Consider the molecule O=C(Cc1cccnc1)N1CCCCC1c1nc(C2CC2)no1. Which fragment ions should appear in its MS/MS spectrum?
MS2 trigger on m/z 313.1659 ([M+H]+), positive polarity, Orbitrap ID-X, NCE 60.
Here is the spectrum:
strong (>30%): 84.080
medium (5-30%): 92.049 120.044
weak (<5%): 56.049
